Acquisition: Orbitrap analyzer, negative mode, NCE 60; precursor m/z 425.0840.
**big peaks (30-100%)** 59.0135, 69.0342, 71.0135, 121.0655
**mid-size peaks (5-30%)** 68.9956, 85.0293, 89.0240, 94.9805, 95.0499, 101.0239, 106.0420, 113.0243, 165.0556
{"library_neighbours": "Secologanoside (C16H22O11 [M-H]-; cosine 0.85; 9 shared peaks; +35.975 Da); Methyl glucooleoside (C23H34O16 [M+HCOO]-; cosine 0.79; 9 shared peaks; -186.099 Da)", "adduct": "[M+Cl]-", "formula": "C16H22O11", "smiles": "CC1OC(=O)CC2C(C(=O)O)=COC(OC3OC(CO)C(O)C(O)C3O)C12", "main_family": "Oleaceae"}
